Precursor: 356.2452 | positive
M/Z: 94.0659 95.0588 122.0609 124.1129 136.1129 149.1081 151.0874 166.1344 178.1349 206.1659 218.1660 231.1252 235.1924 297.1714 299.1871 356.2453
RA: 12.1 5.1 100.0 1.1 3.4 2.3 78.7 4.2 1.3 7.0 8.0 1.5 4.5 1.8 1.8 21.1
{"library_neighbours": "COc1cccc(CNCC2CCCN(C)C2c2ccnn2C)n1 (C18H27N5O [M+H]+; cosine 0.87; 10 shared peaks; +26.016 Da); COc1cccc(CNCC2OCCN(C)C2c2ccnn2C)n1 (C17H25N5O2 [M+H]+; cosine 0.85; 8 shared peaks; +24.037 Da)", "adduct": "[M+H]+", "formula": "C20H29N5O", "fragments": "151.0874 C8H11N2O+; 122.0609 C7H8NO+; 94.0659 C6H8N+", "smiles": "Cc1ccc(O)c(CNCC2CCCN(C3CC3)C2c2ccnn2C)n1", "instrument": "Bruker timsTOF Pro 2", "collision_energy": "20/40/60 eV combined", "ccs": "186.5"}
